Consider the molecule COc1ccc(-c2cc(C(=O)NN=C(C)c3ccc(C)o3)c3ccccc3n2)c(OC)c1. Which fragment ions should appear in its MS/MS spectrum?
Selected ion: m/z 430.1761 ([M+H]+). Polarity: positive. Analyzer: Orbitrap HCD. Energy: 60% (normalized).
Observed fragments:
major (above 30% of base peak): m/z 249.066 / 250.086 [C16H12NO2+] / 251.094 [C16H13NO2+] / 263.081 [C16H11N2O2+] / 265.109 [C17H15NO2+] / 291.076 [C17H11N2O3+] / 292.084 [C17H12N2O3+]
moderate (5-30%): m/z 222.091 [C15H12NO+] / 234.079 / 235.087 / 262.073 [C16H10N2O2+] / 264.091 / 266.117 [C17H16NO2+] / 276.089 [C17H12N2O2+] / 291.113 [C18H15N2O2+] / 307.108 [C18H15N2O3+]
